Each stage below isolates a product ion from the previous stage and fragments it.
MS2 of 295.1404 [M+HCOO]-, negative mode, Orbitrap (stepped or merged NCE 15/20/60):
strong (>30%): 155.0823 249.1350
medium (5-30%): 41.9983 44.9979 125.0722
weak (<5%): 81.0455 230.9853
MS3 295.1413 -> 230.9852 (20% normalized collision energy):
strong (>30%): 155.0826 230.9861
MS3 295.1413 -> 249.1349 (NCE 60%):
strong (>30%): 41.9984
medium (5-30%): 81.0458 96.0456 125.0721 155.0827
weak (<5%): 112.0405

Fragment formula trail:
C13H19N4O4- -(CH2O2)-> C12H17N4O2-
FORMULA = C12H18N4O2
NAME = rac-(3aR,6aR)-N-[(5-methyl-1H-imidazol-4-yl)methyl]-hexahydro-1H-furo[3,4-c]pyrrole-3a-carboxamide
SMILES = Cc1[nH]cnc1CNC(=O)C12CNCC1COC2
